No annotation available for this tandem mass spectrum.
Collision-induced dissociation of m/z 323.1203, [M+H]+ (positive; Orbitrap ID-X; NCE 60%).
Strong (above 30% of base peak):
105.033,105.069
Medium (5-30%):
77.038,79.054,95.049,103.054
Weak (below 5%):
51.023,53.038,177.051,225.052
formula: C19H18N2OS
smiles: Cc1csc(=NC(=O)c2ccccc2)n1CCc1ccccc1
